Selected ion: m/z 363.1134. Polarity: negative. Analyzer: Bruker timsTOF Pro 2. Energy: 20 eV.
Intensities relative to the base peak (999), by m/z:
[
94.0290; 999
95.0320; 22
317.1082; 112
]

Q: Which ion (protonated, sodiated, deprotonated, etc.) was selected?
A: [M+HCOO]-
Q: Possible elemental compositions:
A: C15H18N4O2S (+0.5 ppm), C12H22ClF3N2S (+2.4 ppm), C11H20F2O8 (+8.1 ppm), C13H17F3N4S (+8.2 ppm); 58 CHNOPSFCl formulas within 10 ppm
Q: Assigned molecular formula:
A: C15H18N4O2S
Q: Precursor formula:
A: C16H19N4O4S-
Q: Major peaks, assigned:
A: 317.1082 C15H17N4O2S-, 94.0290 C5H4NO-
Q: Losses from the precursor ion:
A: CH2O2 (formic acid from the adduct) to 317.1082
Q: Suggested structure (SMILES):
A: O=C(NCCOc1cccnc1)NC(c1nccs1)C1CC1
